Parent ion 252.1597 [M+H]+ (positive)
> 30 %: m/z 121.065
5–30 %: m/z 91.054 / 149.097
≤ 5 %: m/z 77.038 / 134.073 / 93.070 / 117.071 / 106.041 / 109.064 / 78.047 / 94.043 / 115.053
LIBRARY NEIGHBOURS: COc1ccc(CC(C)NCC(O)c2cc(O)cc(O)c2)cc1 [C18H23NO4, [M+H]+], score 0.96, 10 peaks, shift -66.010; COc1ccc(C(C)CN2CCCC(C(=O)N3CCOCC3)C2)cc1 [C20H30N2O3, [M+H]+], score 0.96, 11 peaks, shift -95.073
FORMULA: C14H21NO3
GROUPS: carboxylic acid; methoxy; tertiary amine; benzene ring
SMILES: CCN(CC(=O)O)C(C)Cc1ccc(OC)cc1
INSTRUMENT: Bruker timsTOF Pro 2
COLLISION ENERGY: 40 eV
CCS: 154.5
